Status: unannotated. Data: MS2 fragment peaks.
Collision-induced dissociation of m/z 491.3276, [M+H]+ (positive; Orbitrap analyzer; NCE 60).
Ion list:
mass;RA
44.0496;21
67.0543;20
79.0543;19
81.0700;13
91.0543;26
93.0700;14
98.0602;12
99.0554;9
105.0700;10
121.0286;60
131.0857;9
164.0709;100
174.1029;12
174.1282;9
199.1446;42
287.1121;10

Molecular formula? C31H42N2O3. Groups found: amide, phenol, benzene ring. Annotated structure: CCC=CCC=CCC=CCC=CCC=CCC=CCCC(=O)NCCNC(=O)c1ccccc1O. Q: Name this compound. Edasalonexent.
